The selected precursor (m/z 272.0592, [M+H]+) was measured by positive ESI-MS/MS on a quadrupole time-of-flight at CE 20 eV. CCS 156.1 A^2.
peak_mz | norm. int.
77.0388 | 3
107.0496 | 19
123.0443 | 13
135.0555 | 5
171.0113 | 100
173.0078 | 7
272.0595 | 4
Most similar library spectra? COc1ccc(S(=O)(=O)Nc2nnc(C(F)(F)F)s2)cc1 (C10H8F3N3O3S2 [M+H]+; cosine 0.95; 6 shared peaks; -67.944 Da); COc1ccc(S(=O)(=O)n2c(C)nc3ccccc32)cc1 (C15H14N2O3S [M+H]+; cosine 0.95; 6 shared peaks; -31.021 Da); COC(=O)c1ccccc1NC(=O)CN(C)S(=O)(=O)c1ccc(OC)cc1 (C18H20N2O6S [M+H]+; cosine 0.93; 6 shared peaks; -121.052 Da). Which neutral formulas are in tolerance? C7H9F4N5S (+1.6 ppm), C11H13NO5S (+1.8 ppm), C14H10ClN3O (+2.5 ppm), C12H9N5OS (-3.2 ppm), C6H8F3N5O4 (-3.4 ppm); 33 CHNOPSFCl formulas within 10 ppm. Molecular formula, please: C11H13NO5S. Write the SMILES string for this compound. c1cc(OC)ccc1S(=O)(=O)N1CC(C(=O)O)C1.
